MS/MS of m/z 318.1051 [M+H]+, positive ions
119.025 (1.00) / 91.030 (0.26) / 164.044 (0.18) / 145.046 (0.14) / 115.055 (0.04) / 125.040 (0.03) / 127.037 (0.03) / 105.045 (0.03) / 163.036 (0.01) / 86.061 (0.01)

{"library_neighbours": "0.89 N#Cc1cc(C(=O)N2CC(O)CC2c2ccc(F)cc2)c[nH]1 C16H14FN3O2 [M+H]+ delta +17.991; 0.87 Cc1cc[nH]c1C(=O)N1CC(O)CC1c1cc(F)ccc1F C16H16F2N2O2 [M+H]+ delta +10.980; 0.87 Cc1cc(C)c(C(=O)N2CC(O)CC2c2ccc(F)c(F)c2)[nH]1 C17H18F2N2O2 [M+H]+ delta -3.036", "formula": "C16H13F2N3O2", "smiles": "N#Cc1cc(C(=O)N2CC(O)CC2c2ccc(F)c(F)c2)c[nH]1", "name": "4-[2-(3,4-difluorophenyl)-4-hydroxypyrrolidine-1-carbonyl]-1H-pyrrole-2-carbonitrile", "instrument": "Bruker timsTOF Pro 2", "collision_energy": "60 eV", "ccs": "174.5"}
